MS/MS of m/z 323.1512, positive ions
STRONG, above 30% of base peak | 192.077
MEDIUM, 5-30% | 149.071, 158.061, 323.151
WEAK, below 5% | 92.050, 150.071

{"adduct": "[M+H]+", "formula": "C18H18N4O2", "fragments": "192.077 C9H10N3O2+, 158.061 C10H8NO+, 149.071 C8H9N2O+", "smiles": "Cc1ccc2cc(C(=O)N3CCc4c(ncn(C)c4=O)C3)[nH]c2c1", "instrument": "Bruker timsTOF Pro 2", "collision_energy": "20 eV", "ccs": "181.7"}
